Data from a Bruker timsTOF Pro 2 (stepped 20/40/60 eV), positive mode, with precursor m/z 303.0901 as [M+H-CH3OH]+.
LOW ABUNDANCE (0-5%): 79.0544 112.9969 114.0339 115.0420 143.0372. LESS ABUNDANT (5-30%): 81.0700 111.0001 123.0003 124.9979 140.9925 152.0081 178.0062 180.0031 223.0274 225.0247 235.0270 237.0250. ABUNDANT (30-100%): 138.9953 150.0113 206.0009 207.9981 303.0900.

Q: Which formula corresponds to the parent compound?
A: C17H19ClN2O3
Q: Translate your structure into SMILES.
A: COC1CCCC1CNC(=O)c1ncoc1-c1ccccc1Cl
